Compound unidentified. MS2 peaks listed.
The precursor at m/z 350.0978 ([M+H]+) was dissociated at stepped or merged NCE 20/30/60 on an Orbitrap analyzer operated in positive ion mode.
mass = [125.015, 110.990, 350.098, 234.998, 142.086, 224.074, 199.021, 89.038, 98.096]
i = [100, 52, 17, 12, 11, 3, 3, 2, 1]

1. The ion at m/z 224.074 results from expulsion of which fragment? C7H7Cl
2. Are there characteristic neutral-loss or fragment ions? 125.015 = chlorobenzyl
3. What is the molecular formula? C18H20ClNO2S
4. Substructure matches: amide; benzene ring; piperidine; thiophene; aryl chloride
5. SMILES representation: O=C(c1ccsc1)N1CCC(COCc2ccc(Cl)cc2)CC1
